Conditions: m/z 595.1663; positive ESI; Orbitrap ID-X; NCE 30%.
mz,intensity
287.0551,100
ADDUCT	[M+H]+
NEUTRAL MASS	594.1585
FORMULA	C27H30O15
CLASS	Phenylpropanoids and polyketides > Flavonoids > Flavonoid glycosides
SMILES	c1cc(-c2cc(=O)c3c(O)cc(OC4OC(CO)C(O)C(O)C4OC4OC(C)C(O)C(O)C4O)cc3o2)cc(O)c1O
NAME	Lonicerin
REPORTED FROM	Cynara cardunculus, Mentha x piperita, Lonicera japonica and 17 more
